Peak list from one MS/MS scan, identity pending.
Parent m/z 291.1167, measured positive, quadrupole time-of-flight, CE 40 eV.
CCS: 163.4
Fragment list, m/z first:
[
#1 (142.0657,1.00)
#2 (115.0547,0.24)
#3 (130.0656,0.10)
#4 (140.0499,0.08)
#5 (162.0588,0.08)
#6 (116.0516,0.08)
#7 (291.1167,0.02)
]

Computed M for [M+H]+: 291.1167 - 1.0073 = 290.1094
Taking C15H18N2O2S from the 37 candidates at 10 ppm (+1.8 ppm error, RDBE 8).
Assigned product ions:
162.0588 C6H12NO2S+, loss of C9H7N
142.0657 C10H8N+, loss of C5H11NO2S
140.0499 C10H6N+, loss of C5H13NO2S
130.0656 C9H8N+, loss of C6H11NO2S
116.0516 C5H10NS+, loss of C10H9NO2
Give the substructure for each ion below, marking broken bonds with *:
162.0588 *CN1CCS(=O)(=O)C(C)C1
142.0657 *Cc1ccc2ccccc2n1
140.0499 *Cc1ccc2ccccc2n1
130.0656 *c1ccc2ccccc2n1
Annotated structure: 2-methyl-4-[(quinolin-2-yl)methyl]-1lambda6-thiomorpholine-1,1-dione (C15H18N2O2S), CC1CN(Cc2ccc3ccccc3n2)CCS1(=O)=O
